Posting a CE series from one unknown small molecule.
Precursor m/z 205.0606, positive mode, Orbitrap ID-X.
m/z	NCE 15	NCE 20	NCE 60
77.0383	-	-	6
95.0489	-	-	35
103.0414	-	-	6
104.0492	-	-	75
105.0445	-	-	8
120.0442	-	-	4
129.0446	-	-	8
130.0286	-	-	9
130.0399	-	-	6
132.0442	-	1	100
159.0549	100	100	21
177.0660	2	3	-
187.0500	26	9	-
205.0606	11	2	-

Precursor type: [M+H]+. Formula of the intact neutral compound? C10H8N2O3. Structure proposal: c1(=O)c2ccccc2cnn1CC(=O)O.
